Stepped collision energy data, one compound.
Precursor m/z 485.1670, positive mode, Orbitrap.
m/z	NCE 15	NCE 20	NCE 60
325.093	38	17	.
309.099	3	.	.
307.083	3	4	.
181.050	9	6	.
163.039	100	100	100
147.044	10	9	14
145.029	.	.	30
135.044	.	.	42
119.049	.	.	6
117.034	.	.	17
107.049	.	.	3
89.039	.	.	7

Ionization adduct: [M+H]+
MS2 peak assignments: 325.093 C15H17O8+; 163.039 C9H7O3+; 147.044 C9H7O2+; 145.029 C9H5O2+; 135.044 C8H7O2+; 117.034 C8H5O+
Assigned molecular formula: C22H28O12
State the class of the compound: Cinnamic acids and derivatives / Hydroxycinnamic acids and derivatives
Structure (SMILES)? CC(COC1OC(COC(=O)C=Cc2ccc(O)c(O)c2)C(O)C(O)C1O)C1(O)COC(=O)C1
